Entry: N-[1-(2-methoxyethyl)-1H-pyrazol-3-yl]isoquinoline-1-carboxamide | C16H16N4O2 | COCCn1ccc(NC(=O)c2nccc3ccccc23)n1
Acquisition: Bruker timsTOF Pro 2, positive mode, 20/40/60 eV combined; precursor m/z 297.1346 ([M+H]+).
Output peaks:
# 30-100%
128.050 [C9H6N+]	297.135 [C16H17N4O2+]
# 5-30%
279.125 [C16H15N4O+]	101.039	156.045 [C10H6NO+]
# 0-5%
77.039 [C6H5+]	130.063
CCS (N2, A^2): 167.4
